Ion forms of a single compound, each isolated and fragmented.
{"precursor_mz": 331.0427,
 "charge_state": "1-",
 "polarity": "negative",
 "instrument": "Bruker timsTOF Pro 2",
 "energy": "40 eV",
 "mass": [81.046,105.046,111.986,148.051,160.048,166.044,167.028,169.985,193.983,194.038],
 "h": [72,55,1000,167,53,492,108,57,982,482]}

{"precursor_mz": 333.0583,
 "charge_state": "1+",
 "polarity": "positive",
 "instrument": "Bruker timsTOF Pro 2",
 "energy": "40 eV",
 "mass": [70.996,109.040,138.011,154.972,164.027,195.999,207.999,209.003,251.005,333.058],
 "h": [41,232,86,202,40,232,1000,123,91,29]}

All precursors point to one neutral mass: 332.0500 from 331.0427 as [M-H]-; 332.0510 from 333.0583 as [M+H]+.
- What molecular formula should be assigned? C15H13ClN4OS
- Product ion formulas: from the [M-H]- precursor, 193.983 C9H5ClNS-; 81.046 C4H5N2-
- In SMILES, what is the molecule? Cn1nccc1C(=O)NCc1cnc(-c2ccc(Cl)cc2)s1
